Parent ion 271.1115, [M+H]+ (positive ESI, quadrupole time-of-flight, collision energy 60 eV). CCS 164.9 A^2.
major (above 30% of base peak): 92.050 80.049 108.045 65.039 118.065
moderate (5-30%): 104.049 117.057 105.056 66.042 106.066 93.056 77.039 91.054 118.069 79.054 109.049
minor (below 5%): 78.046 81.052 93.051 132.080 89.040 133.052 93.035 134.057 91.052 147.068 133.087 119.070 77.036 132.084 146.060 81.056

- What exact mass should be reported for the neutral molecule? 270.1038
- Composition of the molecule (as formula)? C12H18N2O3S
- Interpret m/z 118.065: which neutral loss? C4H11NO3S
- Do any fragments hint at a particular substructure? 77.039 = phenyl
- State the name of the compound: N-[4-(dimethylsulfamoyl)phenyl]butanamide
- Identify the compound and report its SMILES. CCCC(=O)Nc1ccc(S(=O)(=O)N(C)C)cc1
